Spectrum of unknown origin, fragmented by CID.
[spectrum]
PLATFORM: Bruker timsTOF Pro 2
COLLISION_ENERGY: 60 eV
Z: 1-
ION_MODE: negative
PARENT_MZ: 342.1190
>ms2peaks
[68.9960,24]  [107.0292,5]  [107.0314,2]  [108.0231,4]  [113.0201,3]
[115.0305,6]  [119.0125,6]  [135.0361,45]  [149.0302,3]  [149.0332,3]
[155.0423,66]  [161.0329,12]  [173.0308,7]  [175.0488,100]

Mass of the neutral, [M-H]- basis: 342.1190 + 1.0073 = 343.1263 Da
61 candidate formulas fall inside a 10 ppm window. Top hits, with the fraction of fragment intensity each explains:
C15H20F2N3O2P +0.5 ppm, 92%
C14H16F3N5O2 +1.9 ppm, 100%
C10H18N9O3P -2.2 ppm, 89%
C12H21N7OS2 +4.0 ppm, 91%
C14H19F2N5OS -4.6 ppm, 92%
The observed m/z 68.9960 matches CF3-, which is contained in C14H16F3N5O2 and absent from C15H20F2N3O2P.
Formula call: C14H16F3N5O2 | +1.9 ppm | RDBE 8
Product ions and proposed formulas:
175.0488 C7H6F3N2-, loss of C7H9N3O2
161.0329 C6H4F3N2-, loss of C8H11N3O2
155.0423 C7H5F2N2-, loss of C7H10FN3O2
115.0305 C7H3N2-, loss of C7H12F3N3O2
68.9960 CF3-, loss of C13H15N5O2
Fragment-to-structure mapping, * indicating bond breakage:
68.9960 *C(F)(F)F
Spectrum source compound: O1CCc2c(c(C(F)(F)F)nn2CC(=O)N(C)Cc2c[nH]cn2)C1, C14H16F3N5O2.
